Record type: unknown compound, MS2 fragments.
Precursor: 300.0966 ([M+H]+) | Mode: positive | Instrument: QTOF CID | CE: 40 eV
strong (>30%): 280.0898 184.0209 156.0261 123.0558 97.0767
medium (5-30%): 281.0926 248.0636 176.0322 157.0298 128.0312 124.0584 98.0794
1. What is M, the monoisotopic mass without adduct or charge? 299.0882
2. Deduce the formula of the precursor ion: C13H13F3N3O2+
3. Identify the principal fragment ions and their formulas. 280.0898 C13H12F2N3O2+, 184.0209 C8H4F2NO2+, 156.0261 C7H4F2NO+, 123.0558 C6H7N2O+, 97.0767 C5H9N2+
4. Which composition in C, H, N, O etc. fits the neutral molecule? C13H12F3N3O2
5. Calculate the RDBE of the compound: 8
6. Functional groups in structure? amide; phenol; benzene ring; pyrazole; trifluoromethyl
7. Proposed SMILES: Cc1cc(C(=O)Nc2ccc(O)c(C(F)(F)F)c2)n(C)n1
